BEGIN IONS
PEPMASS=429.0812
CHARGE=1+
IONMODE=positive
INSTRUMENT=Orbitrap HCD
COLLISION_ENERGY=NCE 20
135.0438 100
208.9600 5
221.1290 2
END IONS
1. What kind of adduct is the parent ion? [M+H]+
2. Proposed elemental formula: C21H21BrN2O3
3. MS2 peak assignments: 208.9600 C9H6BrO+, 135.0438 C8H7O2+
4. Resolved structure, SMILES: COc1ccc(C(=O)N2CCN(C(=O)C=Cc3ccc(Br)cc3)CC2)cc1
